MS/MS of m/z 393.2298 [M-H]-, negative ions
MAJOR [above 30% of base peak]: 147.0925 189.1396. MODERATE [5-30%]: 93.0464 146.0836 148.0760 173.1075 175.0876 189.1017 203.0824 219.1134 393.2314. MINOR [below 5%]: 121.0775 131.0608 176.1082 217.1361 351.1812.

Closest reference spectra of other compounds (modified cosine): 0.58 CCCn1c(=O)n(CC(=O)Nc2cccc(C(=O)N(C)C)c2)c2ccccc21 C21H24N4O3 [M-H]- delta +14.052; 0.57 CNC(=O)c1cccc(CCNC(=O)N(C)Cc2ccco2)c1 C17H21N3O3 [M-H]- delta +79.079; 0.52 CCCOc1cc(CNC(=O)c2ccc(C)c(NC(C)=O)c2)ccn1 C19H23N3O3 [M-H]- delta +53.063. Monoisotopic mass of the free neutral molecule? 394.2369. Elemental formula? C23H30N4O2. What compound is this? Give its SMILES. CC(C)n1nccc1C12CCC(C1)C2C(=O)NCc1cccc(C(=O)N(C)C)c1. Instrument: Bruker timsTOF Pro 2. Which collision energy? 40 eV. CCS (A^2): 198.6.
